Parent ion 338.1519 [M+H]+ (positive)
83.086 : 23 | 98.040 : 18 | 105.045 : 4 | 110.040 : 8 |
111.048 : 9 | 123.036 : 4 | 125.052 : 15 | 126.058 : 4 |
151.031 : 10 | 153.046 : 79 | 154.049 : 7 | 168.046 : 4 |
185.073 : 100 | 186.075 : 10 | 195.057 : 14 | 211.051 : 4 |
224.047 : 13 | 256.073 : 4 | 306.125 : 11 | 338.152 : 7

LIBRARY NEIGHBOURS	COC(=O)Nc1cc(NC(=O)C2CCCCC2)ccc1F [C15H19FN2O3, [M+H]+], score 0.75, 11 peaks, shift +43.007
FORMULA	C16H20FN3O4
FRAGMENTS	306.125 C15H17FN3O3+, 224.047 C9H7FN3O3+, 195.057 C9H8FN2O2+, 185.073 C8H10FN2O2+, 153.046 C7H6FN2O+, 151.031 C7H4FN2O+, 125.052 C6H6FN2+, 83.086 C6H11+
GROUPS	amide; methoxy; carbamate; benzene ring; aryl fluoride
SMILES	C1(CNC(=O)C(=O)Nc2ccc(F)c(NC(=O)OC)c2)CCCC1
INSTRUMENT	Bruker timsTOF Pro 2
COLLISION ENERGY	stepped 20/40/60 eV
CCS	174.0
